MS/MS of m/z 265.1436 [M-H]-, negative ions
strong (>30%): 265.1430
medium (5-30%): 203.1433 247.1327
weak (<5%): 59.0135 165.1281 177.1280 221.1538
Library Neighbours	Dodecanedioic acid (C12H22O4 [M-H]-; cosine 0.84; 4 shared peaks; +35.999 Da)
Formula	C15H22O4
Diagnostic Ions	59.0135 = acetate or sugar cross-ring ion
Class	Alcohols and polyols
Np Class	Terpenoids / Sesquiterpenoids / Iphionane sesquiterpenoids
Smiles	C=C(C(=O)O)C1CCC2(C)CCC(O)C2(C(C)=O)C1
Name	Cyperanic acid
Instrument	Orbitrap ID-X
Collision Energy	20% (normalized)
